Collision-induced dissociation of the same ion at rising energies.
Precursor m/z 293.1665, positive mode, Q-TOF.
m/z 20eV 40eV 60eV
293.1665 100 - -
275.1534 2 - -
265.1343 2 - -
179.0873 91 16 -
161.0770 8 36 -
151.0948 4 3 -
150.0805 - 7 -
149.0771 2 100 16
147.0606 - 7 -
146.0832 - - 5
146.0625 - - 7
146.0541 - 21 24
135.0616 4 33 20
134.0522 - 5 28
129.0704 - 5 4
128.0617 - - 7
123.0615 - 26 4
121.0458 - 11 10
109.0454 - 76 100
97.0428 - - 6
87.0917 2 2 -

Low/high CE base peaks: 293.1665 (C16H22FN2O2+) / 109.0454 (C7H6F+).
adduct	[M+H]+
fragments	179.0873 C11H12FO+; 161.0770 C11H10F+; 149.0771 C10H10F+; 146.0541 C10H7F+; 135.0616 C9H8F+; 123.0615 C8H8F+; 121.0458 C8H6F+; 109.0454 C7H6F+
formula	C16H21FN2O2
smiles	NC1CCN(C(=O)C2(c3cccc(F)c3)CCOCC2)C1
